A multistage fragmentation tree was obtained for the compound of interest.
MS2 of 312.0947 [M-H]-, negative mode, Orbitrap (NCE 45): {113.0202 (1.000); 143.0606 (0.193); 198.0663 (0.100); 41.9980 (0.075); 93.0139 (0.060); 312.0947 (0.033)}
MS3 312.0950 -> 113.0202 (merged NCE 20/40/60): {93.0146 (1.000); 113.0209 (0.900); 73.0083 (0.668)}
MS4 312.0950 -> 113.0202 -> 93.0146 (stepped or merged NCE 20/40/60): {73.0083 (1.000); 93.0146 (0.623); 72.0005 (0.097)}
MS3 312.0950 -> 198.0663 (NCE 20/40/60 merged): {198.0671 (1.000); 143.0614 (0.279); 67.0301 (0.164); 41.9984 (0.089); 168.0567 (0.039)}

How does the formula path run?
C17H12F2N3O- -(C11H9N3O)-> C6H3F2- -(FH)-> C6H2F-
C17H12F2N3O- -(C6H4F2)-> C11H8N3O-
FORMULA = C17H13F2N3O
SMILES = O=C(NCc1ccc(-n2ccnc2)cc1)c1ccc(F)c(F)c1
NAME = 3,4-DIFLUORO-N-{[4-(1H-IMIDAZOL-1-YL)PHENYL]METHYL}BENZAMIDE
